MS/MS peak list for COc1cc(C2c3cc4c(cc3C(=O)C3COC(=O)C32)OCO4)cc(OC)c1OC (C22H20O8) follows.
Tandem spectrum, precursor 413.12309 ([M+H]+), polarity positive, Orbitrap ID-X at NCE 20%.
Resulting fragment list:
High: 245.04437 [C13H9O5+]	217.04950 [C12H9O4+]	169.08511 [C9H13O3+]. Mid: 201.05435 [C12H9O3+].
